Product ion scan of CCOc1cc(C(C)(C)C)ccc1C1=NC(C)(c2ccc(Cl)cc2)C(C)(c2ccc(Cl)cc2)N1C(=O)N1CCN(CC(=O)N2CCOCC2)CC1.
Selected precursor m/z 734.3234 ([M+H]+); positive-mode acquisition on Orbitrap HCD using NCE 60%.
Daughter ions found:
m/z,Relative,ion
56.0492,3,C3H6N+
70.0285,28,C3H4NO+
97.0757,2,C5H9N2+
100.0754,10,C5H10NO+
114.0548,2,C5H8NO2+
114.0911,4,C6H12NO+
125.0707,100,C6H9N2O+
127.0863,8,C6H11N2O+
198.1239,4,C9H16N3O2+
240.1343,4,C11H18N3O3+
